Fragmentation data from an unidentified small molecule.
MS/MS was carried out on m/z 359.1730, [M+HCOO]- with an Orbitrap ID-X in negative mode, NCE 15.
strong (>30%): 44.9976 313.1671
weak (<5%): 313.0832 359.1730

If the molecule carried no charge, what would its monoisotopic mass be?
314.1743
PRECURSOR_FORMULA:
C18H23N4O4-
Q: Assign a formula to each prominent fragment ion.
313.1671 C17H21N4O2-
Note: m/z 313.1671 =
C17H21N4O2-
Precursor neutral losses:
CH2O2 (formic acid from the adduct) to 313.1671
What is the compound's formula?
C17H22N4O2
What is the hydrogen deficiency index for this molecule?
9
Please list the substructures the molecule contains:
amide, alcohol, aniline nitrogen, benzene ring, pyrimidine
Output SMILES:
CCC(C)C(CO)NC(=O)c1cccc(Nc2ncccn2)c1
